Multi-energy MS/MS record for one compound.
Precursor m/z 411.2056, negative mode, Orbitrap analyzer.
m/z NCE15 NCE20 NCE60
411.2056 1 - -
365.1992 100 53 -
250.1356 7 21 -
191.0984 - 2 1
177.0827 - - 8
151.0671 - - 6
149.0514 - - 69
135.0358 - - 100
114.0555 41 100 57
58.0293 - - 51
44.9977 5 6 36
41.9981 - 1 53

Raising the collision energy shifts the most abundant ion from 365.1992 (C18H26FN4O3-) to 135.0358 (C7H4FN2-).
What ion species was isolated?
[M+HCOO]-
Which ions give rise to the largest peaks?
365.1992 C18H26FN4O3-, 250.1356 C13H17FN3O-, 149.0514 C8H6FN2-, 135.0358 C7H4FN2-, 114.0555 C5H8NO2-, 58.0293 C2H4NO-, 41.9981 CNO-
Formula:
C18H27FN4O3
Annotated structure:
CC(=O)N1CCCN(c2ccc(F)cc2NC(=O)NC(C)(C)CO)CC1
